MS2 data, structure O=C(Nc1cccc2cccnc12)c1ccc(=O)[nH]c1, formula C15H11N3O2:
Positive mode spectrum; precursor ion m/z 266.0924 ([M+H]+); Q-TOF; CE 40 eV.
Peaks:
S [> 30 %]: m/z 122.0243, 145.0768
M [5–30 %]: m/z 94.0296, 128.0502, 248.0823
W [≤ 5 %]: m/z 220.0876
